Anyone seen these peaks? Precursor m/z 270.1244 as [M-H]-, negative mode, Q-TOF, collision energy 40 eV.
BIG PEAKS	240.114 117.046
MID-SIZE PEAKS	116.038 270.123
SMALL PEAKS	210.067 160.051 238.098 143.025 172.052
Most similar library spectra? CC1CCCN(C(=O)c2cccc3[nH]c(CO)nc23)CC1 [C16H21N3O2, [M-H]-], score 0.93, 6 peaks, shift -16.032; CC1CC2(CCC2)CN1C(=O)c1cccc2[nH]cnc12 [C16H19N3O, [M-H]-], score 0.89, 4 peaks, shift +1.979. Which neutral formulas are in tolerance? C12H21ClF3N (+0.8 ppm), C15H17N3O2 (-1.5 ppm), C10H17F4N3O (+3.3 ppm), C10H20F3N3S (-4.9 ppm); 20 CHNOPSFCl formulas within 10 ppm. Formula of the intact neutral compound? C15H17N3O2. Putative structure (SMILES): O=C(c1cccc2[nH]c(CO)nc12)N1CC2CCC1C2.
